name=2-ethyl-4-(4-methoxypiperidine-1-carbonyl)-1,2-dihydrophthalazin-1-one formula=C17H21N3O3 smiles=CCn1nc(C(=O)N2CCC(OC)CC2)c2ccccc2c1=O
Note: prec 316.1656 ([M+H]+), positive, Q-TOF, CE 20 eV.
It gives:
130.0299;4
201.0667;100
230.0926;7
284.1398;47
316.1660;46
